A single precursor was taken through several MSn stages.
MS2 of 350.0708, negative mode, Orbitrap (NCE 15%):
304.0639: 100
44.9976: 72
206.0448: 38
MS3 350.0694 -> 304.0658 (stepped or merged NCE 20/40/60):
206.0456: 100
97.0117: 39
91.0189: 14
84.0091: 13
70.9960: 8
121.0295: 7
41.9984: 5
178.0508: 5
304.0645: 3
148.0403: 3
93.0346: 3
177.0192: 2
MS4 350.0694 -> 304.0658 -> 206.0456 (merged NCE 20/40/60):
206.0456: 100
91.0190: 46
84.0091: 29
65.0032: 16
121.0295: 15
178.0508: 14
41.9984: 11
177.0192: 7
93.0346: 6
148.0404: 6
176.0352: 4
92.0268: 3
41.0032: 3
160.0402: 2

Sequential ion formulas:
C16H16NO6S- -(CH2O2)-> C15H14NO4S- -(C5H6S)-> C10H8NO4-
adduct: [M+HCOO]-
formula: C15H15NO4S
smiles: Cc1ccsc1C(O)CNC(=O)c1ccc2c(c1)OCO2
